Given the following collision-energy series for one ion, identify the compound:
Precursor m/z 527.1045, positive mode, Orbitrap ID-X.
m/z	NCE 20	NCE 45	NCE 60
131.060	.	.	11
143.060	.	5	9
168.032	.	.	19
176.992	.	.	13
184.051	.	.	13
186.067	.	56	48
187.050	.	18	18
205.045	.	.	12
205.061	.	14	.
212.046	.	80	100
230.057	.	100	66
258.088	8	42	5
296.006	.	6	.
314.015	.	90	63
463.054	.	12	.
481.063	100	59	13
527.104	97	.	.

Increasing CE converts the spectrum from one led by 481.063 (C22H12ClF2N6O3+) to one led by 212.046 (C11H6N3O2+).
Name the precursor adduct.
[M+H]+
Formula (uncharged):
C24H17ClF2N6O4
Library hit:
Mycro3
Translate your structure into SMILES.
c1(-n2ncc(C(=O)OCC)c2NC(=O)c2cc3nc(-c4ccco4)cc(C(F)(F)Cl)n3n2)ccccc1
